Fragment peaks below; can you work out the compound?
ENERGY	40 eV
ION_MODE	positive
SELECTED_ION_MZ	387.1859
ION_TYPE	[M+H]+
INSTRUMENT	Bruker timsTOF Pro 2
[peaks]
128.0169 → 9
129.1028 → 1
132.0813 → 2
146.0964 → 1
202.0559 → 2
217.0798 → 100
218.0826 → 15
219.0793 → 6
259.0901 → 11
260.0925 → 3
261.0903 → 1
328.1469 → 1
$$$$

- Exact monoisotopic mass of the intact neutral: 386.1776
- Major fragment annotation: 259.0901 C14H15N2OS+, 217.0798 C12H13N2S+
- Which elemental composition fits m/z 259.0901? C14H15N2OS+
- Molecular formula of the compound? C20H26N4O2S
- Total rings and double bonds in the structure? 10
- Substructures: amide; tertiary amine; benzene ring; piperidine; thiazole
- In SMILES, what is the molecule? CC(=O)N(c1ccc(C)c(C)c1)c1nc(CN2CCCC(C(N)=O)C2)cs1
